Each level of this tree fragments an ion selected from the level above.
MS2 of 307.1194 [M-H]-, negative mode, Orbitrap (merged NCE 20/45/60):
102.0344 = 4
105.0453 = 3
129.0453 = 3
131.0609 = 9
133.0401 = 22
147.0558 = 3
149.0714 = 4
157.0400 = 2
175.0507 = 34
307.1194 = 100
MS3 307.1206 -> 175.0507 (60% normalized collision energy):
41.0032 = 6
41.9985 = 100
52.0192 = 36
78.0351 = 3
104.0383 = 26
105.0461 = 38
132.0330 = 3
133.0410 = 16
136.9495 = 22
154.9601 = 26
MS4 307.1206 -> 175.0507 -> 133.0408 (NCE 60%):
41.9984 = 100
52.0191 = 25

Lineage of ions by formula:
C17H15N4O2- -(C8H8N2)-> C9H7N2O2- -(C2H2O)-> C7H5N2O-
Formula: C17H16N4O2
Smiles: CC(=O)Nc1ccc(NC(=O)c2cccc3ncn(C)c23)cc1
